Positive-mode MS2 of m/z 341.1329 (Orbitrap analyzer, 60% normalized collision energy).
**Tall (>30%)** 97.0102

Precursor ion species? [M+H]+. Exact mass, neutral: 340.1257. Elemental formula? C16H21FN2O3S. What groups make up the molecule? amide, sulfonamide, benzene ring, piperidine, aryl fluoride. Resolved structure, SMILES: Fc1ccc(CS(=O)(=O)N2CCC(C(=O)NC3CC3)CC2)cc1.
